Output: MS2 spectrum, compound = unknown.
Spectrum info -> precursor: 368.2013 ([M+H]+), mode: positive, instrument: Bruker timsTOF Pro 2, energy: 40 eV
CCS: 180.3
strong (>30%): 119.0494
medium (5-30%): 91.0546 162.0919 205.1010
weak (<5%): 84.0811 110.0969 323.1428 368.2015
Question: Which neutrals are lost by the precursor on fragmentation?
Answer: C2H7N (dimethylamine or ethylamine) to 323.1428
Question: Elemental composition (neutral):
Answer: C18H29N3O3S
Question: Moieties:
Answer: amide, tertiary amine, sulfonamide, benzene ring, piperidine
Question: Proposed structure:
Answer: CN(C)C(=O)c1cccc(CN2CCCCC2CCNS(C)(=O)=O)c1
